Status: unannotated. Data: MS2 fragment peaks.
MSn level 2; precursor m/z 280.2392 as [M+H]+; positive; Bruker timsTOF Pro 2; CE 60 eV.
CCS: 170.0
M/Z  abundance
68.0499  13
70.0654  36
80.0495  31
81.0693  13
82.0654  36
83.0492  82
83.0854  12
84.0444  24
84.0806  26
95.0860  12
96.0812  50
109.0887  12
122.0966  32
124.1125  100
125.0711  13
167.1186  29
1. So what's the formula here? C16H29N3O
2. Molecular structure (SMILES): CC1(C)CN(C(=O)NC2CCN(C3CC3)CC2)C1(C)C
